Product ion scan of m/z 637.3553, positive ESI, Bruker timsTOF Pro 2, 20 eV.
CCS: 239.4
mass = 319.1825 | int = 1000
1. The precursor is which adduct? [2M+H]+
2. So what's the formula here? C18H23FN2O2
